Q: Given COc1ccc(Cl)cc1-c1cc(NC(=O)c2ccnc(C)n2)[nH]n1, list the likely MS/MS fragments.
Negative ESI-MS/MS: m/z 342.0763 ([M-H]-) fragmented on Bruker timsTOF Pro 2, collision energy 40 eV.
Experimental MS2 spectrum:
(178.0064, 27) C9H5ClNO-; (233.0005, 999) C10H4ClN3O2-; (234.0080, 887) C10H5ClN3O2-; (248.0232, 372) C11H7ClN3O2-; (326.0451, 28) C15H9ClN5O2-
